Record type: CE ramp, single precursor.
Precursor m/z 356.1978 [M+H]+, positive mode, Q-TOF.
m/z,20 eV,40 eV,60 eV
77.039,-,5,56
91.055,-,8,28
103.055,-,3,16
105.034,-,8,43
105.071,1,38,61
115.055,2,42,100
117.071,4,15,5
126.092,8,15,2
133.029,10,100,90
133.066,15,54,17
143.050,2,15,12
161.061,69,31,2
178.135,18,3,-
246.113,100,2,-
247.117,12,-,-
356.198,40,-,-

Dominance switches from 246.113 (C14H16NO3+) to 115.055 (C9H7+) across the collision energy range.
1. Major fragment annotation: 246.113 C14H16NO3+; 178.135 C10H16N3+; 161.061 C10H9O2+; 143.050 C10H7O+; 133.066 C9H9O+; 133.029 C8H5O2+; 117.071 C9H9+; 115.055 C9H7+
2. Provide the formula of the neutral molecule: C20H25N3O3
3. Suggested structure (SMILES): O=C(NC1CCOC1c1c(C)nn(C)c1C)c1ccccc1OC1CC1
